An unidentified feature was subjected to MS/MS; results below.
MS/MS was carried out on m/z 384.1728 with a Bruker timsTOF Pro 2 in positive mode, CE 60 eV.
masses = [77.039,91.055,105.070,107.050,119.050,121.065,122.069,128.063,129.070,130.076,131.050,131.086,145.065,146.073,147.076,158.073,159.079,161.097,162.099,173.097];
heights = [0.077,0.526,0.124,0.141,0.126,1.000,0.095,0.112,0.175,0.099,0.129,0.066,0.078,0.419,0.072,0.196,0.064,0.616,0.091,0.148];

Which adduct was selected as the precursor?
[M+H]+
Enter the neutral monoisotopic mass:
383.1645
Interpreted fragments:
129.070 C10H9+; 121.065 C8H9O+; 91.055 C7H7+
Interpret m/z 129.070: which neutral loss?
C11H14FN3O3
Neutral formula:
C21H22FN3O3
Structural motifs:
methoxy, tertiary amine, benzene ring, pyrrolidine, aryl fluoride
2D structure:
COc1cccc(C2CCCN2Cc2nc(COc3ccc(F)cc3)no2)c1
